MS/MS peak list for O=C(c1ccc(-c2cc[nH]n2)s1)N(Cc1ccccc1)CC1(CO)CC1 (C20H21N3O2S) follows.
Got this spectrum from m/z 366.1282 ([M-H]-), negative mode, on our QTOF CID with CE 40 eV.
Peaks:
BIG PEAKS, >30%: 149.018 [C7H5N2S-]
MID-SIZE PEAKS, 5-30%: 91.031; 121.012; 148.010 [C7H4N2S-]; 205.077; 206.085; 239.065
SMALL PEAKS, <5%: 115.030; 122.007; 177.013 [C8H5N2OS-]; 212.054 [C13H10NS-]; 212.082; 238.056; 265.045 [C15H9N2OS-]; 274.065 [C13H12N3O2S-]; 281.063 [C17H13O2S-]
CCS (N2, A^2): 196.8
